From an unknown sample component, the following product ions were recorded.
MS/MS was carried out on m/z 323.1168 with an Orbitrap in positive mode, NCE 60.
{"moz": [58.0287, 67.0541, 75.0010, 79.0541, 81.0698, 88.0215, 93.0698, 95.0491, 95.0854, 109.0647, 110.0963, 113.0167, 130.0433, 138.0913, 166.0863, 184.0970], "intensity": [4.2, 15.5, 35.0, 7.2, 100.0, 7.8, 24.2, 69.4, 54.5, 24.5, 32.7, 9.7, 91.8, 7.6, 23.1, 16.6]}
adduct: [M+H]+
formula: C14H18N4O3S
smiles: C1CCCC2C(=O)N(CC(=O)Nc3nnc(CC)s3)C(=O)C12
